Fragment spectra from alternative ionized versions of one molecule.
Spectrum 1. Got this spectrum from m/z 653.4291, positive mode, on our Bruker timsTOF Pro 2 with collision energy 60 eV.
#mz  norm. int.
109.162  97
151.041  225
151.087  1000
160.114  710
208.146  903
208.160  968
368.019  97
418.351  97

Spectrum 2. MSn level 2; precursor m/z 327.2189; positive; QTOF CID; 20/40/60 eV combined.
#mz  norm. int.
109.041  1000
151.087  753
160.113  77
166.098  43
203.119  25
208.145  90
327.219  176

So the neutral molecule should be 326.2109 from 653.4291 as [2M+H]+, 326.2116 from 327.2189 as [M+H]+.
What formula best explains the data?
C19H26N4O
Top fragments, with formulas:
from the [2M+H]+ precursor, 208.146 C11H18N3O+; 151.087 C8H11N2O+
Suggested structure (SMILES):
Cc1c(C(=O)N2Cc3ccccc3N(C)CC2C)cnn1C(C)C
